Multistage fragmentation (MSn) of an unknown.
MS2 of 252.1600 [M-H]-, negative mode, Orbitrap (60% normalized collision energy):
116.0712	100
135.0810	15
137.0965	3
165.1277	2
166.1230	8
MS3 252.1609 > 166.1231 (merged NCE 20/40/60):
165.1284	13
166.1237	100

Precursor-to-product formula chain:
C14H22NO3- -(C4H6O2)-> C10H16NO-
formula	C14H23NO3
smiles	CCC(C(=O)O)N(C)C(=O)CC1CC2CCC1C2
